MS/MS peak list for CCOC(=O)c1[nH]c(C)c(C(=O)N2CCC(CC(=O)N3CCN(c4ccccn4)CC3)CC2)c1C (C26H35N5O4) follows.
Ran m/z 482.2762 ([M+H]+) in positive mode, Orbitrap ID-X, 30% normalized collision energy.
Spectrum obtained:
126.0912 104
164.1182 208
166.0498 151
194.0811 999
271.0652 22
289.2024 681
315.1815 45
